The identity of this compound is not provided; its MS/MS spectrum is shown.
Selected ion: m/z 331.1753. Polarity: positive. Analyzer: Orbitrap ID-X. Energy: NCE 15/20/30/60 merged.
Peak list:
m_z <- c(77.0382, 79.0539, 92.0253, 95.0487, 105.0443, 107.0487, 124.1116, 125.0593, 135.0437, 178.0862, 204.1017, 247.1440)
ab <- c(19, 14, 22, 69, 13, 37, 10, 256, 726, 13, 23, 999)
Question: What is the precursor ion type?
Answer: [M+H]+
Question: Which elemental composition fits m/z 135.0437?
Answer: C8H7O2+
Question: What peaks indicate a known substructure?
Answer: 135.0437 = methylenedioxybenzyl or methoxybenzoyl
Question: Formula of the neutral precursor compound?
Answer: C17H22N4O3
Question: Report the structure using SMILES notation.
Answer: COc1cccc(C(=O)N2CCN(C(C)c3nc(C)no3)CC2)c1
